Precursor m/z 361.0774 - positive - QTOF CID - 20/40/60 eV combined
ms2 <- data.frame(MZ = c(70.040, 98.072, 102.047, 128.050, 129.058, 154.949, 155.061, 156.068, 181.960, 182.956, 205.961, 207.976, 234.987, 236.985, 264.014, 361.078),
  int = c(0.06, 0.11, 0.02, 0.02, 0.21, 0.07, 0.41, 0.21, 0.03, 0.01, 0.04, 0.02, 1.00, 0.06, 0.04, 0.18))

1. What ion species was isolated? [M+H]+
2. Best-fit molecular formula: C15H17BrN6
3. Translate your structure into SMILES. CCn1nncc1CNCc1cnn(-c2ccc(Br)cc2)c1
